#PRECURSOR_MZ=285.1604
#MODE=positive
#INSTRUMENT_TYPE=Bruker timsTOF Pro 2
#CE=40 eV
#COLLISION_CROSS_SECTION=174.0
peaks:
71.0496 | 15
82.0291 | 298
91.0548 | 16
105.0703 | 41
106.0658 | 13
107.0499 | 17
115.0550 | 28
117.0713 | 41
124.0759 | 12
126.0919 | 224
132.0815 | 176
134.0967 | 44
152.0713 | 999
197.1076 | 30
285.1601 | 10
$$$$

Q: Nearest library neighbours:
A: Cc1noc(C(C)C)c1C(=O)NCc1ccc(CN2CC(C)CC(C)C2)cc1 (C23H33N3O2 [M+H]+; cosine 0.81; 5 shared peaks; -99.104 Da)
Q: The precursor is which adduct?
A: [M+H]+
Q: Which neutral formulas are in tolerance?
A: C11H26Cl2N4 (-1.2 ppm), C17H20N2O2 (+2.3 ppm), C7H21FN8OS (-4.2 ppm), C14H24ClF3 (+4.4 ppm); 23 CHNOPSFCl formulas within 10 ppm
Q: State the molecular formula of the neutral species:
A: C17H20N2O2
Q: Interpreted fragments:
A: 197.1076 C13H13N2+, 152.0713 C8H10NO2+, 134.0967 C9H12N+, 132.0815 C9H10N+, 126.0919 C7H12NO+, 117.0713 C9H9+, 105.0703 C8H9+, 82.0291 C4H4NO+
Q: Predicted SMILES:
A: C1CCc2ccc(NC(=O)c3c(C)noc3C(C)C)cc21
